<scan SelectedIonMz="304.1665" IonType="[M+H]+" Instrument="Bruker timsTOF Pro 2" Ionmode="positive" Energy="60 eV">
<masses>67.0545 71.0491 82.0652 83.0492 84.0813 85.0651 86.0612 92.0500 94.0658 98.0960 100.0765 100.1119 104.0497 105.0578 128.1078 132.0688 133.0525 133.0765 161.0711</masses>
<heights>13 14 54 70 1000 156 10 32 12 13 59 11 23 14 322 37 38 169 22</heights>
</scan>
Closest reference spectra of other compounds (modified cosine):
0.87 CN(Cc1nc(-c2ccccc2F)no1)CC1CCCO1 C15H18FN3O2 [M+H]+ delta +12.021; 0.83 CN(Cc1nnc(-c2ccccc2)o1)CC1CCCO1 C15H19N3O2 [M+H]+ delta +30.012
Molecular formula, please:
C16H21N3O3
Structure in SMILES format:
CN(CC(=O)N1CC(=O)Nc2ccccc21)CC1CCCO1
Compound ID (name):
4-{2-[methyl({[(2S)-oxolan-2-yl]methyl})amino]acetyl}-1,2,3,4-tetrahydroquinoxalin-2-one
